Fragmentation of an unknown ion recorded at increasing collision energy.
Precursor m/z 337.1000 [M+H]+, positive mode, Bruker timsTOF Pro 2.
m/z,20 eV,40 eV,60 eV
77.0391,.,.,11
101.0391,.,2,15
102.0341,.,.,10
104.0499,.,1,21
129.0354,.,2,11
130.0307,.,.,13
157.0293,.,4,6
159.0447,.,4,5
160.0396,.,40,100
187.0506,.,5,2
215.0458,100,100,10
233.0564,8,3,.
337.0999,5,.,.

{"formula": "C16H14F2N2O4", "smiles": "O1COc2cc(-c3cc(C(=O)OCC4CC(F)(F)C4)[nH]n3)ccc21"}
